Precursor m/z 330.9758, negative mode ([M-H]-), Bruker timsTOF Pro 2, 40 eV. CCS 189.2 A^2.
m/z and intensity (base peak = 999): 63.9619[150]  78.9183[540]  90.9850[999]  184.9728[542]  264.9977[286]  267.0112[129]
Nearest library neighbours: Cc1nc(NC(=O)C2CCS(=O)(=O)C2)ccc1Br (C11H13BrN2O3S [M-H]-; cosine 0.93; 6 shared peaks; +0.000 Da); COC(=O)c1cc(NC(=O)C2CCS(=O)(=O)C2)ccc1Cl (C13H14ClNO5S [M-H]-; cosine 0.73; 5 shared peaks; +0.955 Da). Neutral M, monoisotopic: 331.9830. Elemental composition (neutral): C11H13BrN2O3S. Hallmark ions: 78.9183 = bromide. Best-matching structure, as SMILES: Cc1cc(NC(=O)C2CCS(=O)(=O)C2)ncc1Br.
